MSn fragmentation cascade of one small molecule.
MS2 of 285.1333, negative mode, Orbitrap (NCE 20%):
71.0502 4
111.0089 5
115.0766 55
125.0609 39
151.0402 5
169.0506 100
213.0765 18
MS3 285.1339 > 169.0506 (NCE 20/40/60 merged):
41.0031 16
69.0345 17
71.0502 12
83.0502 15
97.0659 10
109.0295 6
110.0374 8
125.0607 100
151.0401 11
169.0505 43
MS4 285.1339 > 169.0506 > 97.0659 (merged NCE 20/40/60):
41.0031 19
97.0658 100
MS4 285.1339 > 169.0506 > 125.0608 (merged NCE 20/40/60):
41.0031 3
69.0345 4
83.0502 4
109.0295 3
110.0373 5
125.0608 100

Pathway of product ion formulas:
C14H21O6- -(C6H12O2)-> C8H9O4- -(C2O3)-> C6H9O-
C14H21O6- -(C6H12O2)-> C8H9O4- -(CO2)-> C7H9O2-
What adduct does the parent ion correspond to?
[M-H]-
What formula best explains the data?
C14H22O6
Enter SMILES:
CCC(C)(C(=O)CC1C(=O)OC(C)(O)C1C)C(=O)OC
What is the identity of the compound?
methyl 2-ethyl-4-[(3R,4R,5S)-5-hydroxy-4,5-dimethyl-2-oxooxolan-3-yl]-2-methyl-3-oxobutanoate
